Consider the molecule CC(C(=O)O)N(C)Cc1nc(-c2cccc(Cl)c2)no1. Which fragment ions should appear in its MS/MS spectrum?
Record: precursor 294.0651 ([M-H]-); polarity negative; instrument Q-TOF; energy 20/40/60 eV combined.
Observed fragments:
73.030 (I=6.5) [C3H5O2-]
84.046 (I=17.9) [C4H6NO-]
96.034 (I=10.5)
97.041 (I=11.8) [C4H5N2O-]
111.056 (I=34.8)
113.072 (I=100.0)
114.055 (I=8.6) [C5H8NO2-]
129.067 (I=19.0)
135.996 (I=27.9)
136.001 (I=4.8)
153.022 (I=23.7) [C7H6ClN2-]
192.009 (I=11.1)
206.024 (I=13.6)
207.032 (I=7.5) [C10H8ClN2O-]
250.076 (I=52.4) [C12H13ClN3O-]
294.067 (I=9.9) [C13H13ClN3O3-]
Ion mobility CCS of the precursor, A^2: 177.5
